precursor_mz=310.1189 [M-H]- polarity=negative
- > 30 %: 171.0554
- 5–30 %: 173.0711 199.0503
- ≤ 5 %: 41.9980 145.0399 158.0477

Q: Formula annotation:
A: C17H17N3O3
Q: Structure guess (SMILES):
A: c12ccccc1[nH]c(CCC(=O)NCCc1ccco1)nc2=O
Q: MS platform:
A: Orbitrap ID-X
Q: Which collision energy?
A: NCE 60
